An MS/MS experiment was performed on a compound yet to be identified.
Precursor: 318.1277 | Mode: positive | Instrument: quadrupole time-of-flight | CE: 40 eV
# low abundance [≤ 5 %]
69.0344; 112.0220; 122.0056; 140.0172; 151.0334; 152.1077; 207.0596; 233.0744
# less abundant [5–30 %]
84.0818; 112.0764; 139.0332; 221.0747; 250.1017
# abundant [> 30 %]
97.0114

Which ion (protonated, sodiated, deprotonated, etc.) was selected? [M+H]+
Neutral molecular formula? C16H19N3O2S
Propose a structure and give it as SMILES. O=C(C1CC1)N1CCCC(c2nc(Cc3cccs3)no2)C1
